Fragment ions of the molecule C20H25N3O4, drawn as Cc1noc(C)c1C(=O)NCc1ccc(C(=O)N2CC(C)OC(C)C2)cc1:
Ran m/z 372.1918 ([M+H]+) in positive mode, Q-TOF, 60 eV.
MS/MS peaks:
Mass	77.0393	82.0292	89.0391	91.0545	98.0607	104.0499	105.0341	105.0574	118.0420	124.0400	132.0448	257.0927
abundance	11	100	25	18	5	14	5	10	5	84	17	7
